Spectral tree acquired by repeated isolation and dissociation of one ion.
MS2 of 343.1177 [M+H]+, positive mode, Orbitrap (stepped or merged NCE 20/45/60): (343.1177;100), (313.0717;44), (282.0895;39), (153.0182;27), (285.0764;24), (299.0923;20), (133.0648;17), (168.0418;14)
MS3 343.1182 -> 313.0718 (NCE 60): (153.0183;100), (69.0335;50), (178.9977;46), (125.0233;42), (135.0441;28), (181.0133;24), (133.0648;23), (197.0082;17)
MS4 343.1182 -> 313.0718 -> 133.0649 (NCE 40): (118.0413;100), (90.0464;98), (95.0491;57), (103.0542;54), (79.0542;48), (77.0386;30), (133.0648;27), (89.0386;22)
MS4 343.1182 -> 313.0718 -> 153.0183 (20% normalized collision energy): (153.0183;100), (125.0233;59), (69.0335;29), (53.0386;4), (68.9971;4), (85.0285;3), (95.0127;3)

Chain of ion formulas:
C19H19O6+ -(C2H6)-> C17H13O6+
- What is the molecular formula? C19H18O6
- Biosynthetic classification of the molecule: Shikimates and Phenylpropanoids / Flavonoids
- Propose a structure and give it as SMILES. COc1ccc(-c2cc(=O)c3c(OC)c(OC)c(OC)cc3o2)cc1
- Chemical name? Scutellarein tetramethyl ether
- Organisms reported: Orthosiphon grandiflorus, Orthosiphon aristatus, Citrus reticulata and 5 more
